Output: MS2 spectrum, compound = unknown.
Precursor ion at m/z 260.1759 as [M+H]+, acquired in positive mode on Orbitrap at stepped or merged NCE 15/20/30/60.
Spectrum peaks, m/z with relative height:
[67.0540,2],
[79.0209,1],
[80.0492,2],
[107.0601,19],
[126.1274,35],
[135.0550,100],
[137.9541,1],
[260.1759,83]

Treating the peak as [M+H]+ leaves a neutral of 260.1759 - 1.0073 = 259.1686 Da.
Mass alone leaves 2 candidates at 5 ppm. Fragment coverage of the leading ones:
C15H21N3O +0.6 ppm, 98%
C12H22FN3O2 -3.8 ppm, 24%
C15H21N3O (+0.6 ppm, RDBE 7) gives the best fit to the product ions.
The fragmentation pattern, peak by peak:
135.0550 C7H7N2O+, loss of C8H15N
126.1274 C8H16N+, loss of C7H6N2O
107.0601 C6H7N2+, loss of C9H15NO
Annotation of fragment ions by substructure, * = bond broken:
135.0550 *C(=O)Nc1cnccc1C
126.1274 *N1CCC2(CCCC2)C1
107.0601 *Nc1cnccc1C
Match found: C15H21N3O / Cc1ccncc1NC(=O)N1CCC2(CCCC2)C1
Caveat: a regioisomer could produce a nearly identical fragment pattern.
